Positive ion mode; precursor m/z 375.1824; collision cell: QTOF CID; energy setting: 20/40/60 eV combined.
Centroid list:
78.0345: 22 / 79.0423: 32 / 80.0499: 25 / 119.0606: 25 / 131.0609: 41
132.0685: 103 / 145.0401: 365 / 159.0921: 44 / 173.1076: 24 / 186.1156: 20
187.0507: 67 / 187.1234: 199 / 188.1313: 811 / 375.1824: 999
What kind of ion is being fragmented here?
[M+H]+
Molecular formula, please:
C22H22N4O2
Inferred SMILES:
Cc1onc(-c2ccncc2)c1C(=O)N1CC2CCCCN2c2ccccc21
